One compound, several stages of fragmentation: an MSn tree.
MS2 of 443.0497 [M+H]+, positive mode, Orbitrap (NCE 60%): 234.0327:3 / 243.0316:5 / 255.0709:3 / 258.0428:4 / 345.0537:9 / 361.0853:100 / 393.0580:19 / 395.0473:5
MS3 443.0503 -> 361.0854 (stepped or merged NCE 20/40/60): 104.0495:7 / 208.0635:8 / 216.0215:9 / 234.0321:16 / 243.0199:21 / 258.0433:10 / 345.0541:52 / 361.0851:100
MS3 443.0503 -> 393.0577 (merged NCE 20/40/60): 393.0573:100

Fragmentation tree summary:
C21H17Cl2N4OS+ -(CH3ClS)-> C20H14ClN4O+
C21H17Cl2N4OS+ -(CH3Cl)-> C20H14ClN4OS+
FORMULA	C21H16Cl2N4OS
SMILES	O=c1c(-c2c(Cl)cccc2Cl)cc2cnc(Nc3cccc(SC)c3)nc2n1C
